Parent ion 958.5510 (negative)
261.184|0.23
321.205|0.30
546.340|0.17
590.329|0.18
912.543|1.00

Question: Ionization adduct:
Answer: [M+HCOO]-
Question: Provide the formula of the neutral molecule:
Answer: C51H79NO13
Question: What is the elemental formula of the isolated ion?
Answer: C52H80NO15-
Question: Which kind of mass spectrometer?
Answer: Orbitrap ID-X
Question: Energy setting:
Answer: NCE 15%
